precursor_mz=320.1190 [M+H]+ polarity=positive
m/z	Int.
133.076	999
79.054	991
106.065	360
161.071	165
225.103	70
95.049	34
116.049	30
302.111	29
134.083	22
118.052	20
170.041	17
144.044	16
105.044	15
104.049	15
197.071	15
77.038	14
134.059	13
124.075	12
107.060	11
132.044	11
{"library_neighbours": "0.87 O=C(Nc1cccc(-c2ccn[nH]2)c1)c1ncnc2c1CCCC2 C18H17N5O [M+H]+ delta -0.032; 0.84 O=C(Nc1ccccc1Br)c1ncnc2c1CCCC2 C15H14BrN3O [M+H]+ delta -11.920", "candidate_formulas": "C8H19F2N5O4S (-2.7 ppm), C10H17N5O7 (-3.4 ppm), C8H16F3N5O5 (+4.3 ppm), C16H15F2N3O2 (-4.7 ppm); 28 CHNOPSFCl formulas within 5 ppm", "formula": "C16H15F2N3O2", "fragments": "161.071 C9H9N2O+; 133.076 C8H9N2+; 79.054 C6H7+", "rdbe": "10", "groups": "amide; benzene ring; pyrimidine", "smiles": "n1cnc2c(c1C(=O)Nc1cccc(OC(F)F)c1)CCCC2", "instrument": "Orbitrap ID-X", "collision_energy": "60% (normalized)"}
